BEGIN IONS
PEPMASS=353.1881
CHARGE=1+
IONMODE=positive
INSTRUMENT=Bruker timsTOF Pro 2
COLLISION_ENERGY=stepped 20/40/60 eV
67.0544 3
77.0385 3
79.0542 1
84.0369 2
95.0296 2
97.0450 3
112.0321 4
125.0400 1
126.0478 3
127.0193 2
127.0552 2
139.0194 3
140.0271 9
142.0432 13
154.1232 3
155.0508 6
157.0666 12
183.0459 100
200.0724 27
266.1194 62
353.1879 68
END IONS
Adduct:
[M+H]+
Elemental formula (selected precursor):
C18H26FN2O4+
Neutral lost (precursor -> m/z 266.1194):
C4H9NO
So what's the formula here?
C18H25FN2O4
What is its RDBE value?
7
Which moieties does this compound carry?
amide; alcohol; methoxy; tertiary amine; benzene ring; pyrrolidine; aryl fluoride
Output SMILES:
COc1cc(F)c(C(=O)NC2CCCC2N2CCC(O)C2)cc1OC
